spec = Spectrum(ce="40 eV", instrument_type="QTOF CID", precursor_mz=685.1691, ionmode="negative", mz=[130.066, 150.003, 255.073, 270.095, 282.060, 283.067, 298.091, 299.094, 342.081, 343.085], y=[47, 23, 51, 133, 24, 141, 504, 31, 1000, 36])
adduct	[2M-H]-
formula	C18H17NO4S
precursor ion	C36H33N2O8S2-
fragments	342.081 C18H16NO4S-; 298.091 C17H16NO2S-; 270.095 C16H16NOS-
name	2-(4-methanesulfinylbenzoyl)-1,2,3,4-tetrahydroisoquinoline-3-carboxylic acid
smiles	CS(=O)c1ccc(C(=O)N2Cc3ccccc3CC2C(=O)O)cc1
